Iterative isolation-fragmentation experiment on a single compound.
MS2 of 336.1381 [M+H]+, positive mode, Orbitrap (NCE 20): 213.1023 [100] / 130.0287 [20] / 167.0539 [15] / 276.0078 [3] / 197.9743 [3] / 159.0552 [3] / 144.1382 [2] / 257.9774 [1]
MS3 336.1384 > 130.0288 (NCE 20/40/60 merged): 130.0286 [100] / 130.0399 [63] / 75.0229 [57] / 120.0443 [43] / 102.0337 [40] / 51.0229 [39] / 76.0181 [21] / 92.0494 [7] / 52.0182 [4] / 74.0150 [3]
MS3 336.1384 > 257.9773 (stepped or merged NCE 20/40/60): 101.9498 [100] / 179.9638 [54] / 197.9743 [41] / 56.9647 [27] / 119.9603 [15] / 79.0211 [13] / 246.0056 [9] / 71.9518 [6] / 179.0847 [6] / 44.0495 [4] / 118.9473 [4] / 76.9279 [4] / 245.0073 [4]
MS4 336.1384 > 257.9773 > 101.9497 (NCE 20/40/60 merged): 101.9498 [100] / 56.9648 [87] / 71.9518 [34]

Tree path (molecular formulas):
C16H22N3O3S+ -(C8H18N2O2S)-> C8H4NO+
Which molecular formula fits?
C16H21N3O3S
Structural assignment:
CCS(=O)(=O)N(C)C1CCN(C(=O)c2cccc(C#N)c2)CC1
